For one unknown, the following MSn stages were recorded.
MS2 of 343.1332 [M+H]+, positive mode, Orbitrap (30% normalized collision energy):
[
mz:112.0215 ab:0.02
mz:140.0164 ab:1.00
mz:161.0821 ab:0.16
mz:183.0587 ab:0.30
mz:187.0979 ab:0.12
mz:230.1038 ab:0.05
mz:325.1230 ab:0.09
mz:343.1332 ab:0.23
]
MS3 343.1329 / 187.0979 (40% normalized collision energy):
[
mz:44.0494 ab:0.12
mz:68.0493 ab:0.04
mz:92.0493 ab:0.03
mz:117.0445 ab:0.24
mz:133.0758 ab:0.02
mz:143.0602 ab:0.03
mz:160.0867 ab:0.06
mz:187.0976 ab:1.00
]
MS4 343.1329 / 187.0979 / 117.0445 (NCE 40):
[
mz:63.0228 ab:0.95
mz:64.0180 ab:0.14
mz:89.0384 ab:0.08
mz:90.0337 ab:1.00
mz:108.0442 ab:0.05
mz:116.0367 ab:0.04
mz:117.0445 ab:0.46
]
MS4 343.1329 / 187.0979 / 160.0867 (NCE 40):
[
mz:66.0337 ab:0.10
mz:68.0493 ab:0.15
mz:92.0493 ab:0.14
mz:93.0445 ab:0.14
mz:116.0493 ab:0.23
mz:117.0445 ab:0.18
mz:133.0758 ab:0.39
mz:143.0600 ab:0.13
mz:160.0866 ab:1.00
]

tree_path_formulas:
C16H19N6OS+, minus C6H8N2OS gives C10H11N4+, minus CHN gives C9H10N3+
What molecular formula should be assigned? C16H18N6OS
Top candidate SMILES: Cc1nc(C)c(C(=O)NCCNc2cc(-n3cccc3)ncn2)s1
